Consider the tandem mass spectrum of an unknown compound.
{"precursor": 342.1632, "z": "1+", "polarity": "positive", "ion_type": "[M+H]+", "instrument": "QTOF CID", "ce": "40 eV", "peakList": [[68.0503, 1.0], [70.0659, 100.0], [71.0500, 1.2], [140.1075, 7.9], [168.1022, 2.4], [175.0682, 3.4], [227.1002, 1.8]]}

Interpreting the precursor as [M+H]+ gives M = 342.1632 - 1.0073, i.e. 341.1559 Da.
formula_candidates=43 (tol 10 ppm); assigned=C16H21F2N3O3; error=+2.4 ppm; rdbe=7
Identify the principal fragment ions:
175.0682 C7H9F2N2O+, loss of C9H13NO2
140.1075 C8H14NO+, loss of C8H8F2N2O2
70.0659 C4H8N+, loss of C12H14F2N2O3; pyrrolinium (proline/pyrrolidine immonium)
Likely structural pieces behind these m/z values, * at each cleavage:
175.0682 *Nc1cccc(OCC(F)F)n1
140.1075 *C1CCCN1C(=O)CCC
70.0659 *C1CCCN1*
The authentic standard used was 1-butanoyl-N-[6-(2,2-difluoroethoxy)pyridin-2-yl]pyrrolidine-2-carboxamide, C16H21F2N3O3, SMILES CCCC(=O)N1CCCC1C(=O)Nc1cccc(OCC(F)F)n1.
